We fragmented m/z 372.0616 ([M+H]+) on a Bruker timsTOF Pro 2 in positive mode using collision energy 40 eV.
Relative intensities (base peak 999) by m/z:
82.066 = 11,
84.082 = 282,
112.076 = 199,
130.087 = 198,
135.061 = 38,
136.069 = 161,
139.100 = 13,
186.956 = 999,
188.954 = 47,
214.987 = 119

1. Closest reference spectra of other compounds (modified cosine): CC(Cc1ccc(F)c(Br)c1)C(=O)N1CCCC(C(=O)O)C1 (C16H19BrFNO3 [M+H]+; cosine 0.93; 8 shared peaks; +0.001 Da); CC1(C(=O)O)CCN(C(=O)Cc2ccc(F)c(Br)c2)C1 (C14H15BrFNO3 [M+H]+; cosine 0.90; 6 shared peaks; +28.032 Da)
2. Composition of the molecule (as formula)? C16H19BrFNO3
3. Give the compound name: 1-[3-(3-bromo-4-fluorophenyl)-2-methylpropanoyl]-3-methylpyrrolidine-3-carboxylic acid
4. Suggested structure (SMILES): CC(Cc1ccc(F)c(Br)c1)C(=O)N1CCC(C)(C(=O)O)C1
